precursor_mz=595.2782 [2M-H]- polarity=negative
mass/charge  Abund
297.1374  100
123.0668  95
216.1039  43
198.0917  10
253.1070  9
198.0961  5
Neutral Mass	298.1430
Formula	C16H18N4O2
Fragments	297.1374 C16H17N4O2-; 216.1039 C13H14NO2-; 198.0917 C13H12NO-
Groups	amide; alcohol; benzene ring
Smiles	O=C(N1CCn2cnnc2C1)C1(O)CCc2ccccc2C1
Instrument	Bruker timsTOF Pro 2
Collision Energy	40 eV
Ccs	229.7
